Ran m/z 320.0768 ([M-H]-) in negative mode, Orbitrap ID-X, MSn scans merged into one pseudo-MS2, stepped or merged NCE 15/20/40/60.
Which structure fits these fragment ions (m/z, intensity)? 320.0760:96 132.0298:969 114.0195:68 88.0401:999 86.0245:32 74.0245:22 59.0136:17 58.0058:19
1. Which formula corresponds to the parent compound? C15H15NO7
2. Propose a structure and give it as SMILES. Cc1cc(=O)oc2c(CN(CC(=O)O)CC(=O)O)c(O)ccc12
3. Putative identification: Calcein Blue
